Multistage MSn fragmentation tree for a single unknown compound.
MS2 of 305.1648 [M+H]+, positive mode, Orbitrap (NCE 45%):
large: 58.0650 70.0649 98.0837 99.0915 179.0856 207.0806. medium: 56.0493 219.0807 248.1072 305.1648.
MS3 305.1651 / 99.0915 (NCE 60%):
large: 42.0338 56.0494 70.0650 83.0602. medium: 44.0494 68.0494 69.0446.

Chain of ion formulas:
C20H21N2O+, minus C15H10O gives C5H11N2+
Question: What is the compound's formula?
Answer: C20H20N2O
Question: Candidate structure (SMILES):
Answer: CN1CCN(c2cc3ccccc3c(=O)c3ccccc23)CC1
